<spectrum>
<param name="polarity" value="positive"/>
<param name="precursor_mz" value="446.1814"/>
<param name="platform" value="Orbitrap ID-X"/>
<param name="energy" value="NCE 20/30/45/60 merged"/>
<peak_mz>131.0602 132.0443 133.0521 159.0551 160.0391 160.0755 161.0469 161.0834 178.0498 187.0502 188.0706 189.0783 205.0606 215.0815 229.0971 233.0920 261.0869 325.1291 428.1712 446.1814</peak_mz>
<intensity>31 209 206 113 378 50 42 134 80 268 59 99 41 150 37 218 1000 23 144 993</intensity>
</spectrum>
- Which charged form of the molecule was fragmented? [M+H]+
- What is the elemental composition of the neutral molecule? C24H23N5O4
- Which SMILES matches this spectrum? CCOc1ccc(-n2ccc(=O)c(C(=O)Nc3c(C)n(C)n(-c4ccccc4)c3=O)n2)cc1
